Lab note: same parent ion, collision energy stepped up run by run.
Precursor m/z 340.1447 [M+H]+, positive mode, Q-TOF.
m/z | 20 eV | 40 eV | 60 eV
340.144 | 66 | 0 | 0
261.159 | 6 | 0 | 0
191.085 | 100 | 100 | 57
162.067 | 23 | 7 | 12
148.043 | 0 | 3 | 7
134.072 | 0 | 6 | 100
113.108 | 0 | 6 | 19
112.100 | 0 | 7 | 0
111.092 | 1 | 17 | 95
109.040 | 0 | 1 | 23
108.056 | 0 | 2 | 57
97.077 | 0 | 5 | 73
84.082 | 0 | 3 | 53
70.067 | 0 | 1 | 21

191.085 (C7H15N2O2S+) is most intense at low collision energy but is overtaken by 134.072 (C7H8N3+) at high collision energy.
- Label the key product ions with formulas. 191.085 C7H15N2O2S+, 162.067 C8H8N3O+, 134.072 C7H8N3+, 113.108 C6H13N2+, 111.092 C6H11N2+, 109.040 C5H5N2O+, 108.056 C5H6N3+, 97.077 C5H9N2+
- Predicted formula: C14H21N5O3S
- Predicted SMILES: C(c1cc(-c2cnn(C)c2)no1)N1CCN(S(C)(=O)=O)C(C)C1
